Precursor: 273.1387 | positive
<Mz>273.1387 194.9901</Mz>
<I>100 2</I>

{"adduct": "[M+H]+", "candidate_formulas": "C19H16N2 (+0.3 ppm), C8H21FN4O3S (-1.5 ppm), C11H20N4O2S (+2.7 ppm), C9H22FN2O4P (+4.8 ppm); 10 CHNOPSFCl formulas within 5 ppm", "formula": "C19H16N2", "instrument": "Orbitrap ID-X", "collision_energy": "NCE 20"}
